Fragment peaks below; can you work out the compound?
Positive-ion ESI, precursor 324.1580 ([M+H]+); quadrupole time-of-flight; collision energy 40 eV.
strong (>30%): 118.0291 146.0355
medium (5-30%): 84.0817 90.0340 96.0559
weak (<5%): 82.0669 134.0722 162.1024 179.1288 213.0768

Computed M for [M+H]+: 324.1580 - 1.0073 = 323.1507
Accurate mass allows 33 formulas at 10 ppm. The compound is C16H17N7O (+3.9 ppm, 12 rings plus double bonds).
Given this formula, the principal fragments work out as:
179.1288 C9H15N4+, loss of C7H3N3O
146.0355 C7H4N3O+, loss of C9H14N4
96.0559 C4H6N3+, loss of C12H12N4O
90.0340 C6H4N+, loss of C10H14N6O
84.0817 C5H10N+, loss of C11H8N6O; tetrahydropyridinium (piperidine type)
Here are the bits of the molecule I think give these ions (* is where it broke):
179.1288 *N1CCC(Nc2cccnn2)CC1
146.0355 *C(=O)c1ccc2[nH]nnc2c1
96.0559 *Nc1cccnn1
84.0817 *C1CCN(*)CC1
The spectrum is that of N-[1-(1H-1,2,3-benzotriazole-5-carbonyl)piperidin-4-yl]pyridazin-3-amine, C16H17N7O, SMILES O=C(c1ccc2[nH]nnc2c1)N1CCC(Nc2cccnn2)CC1.
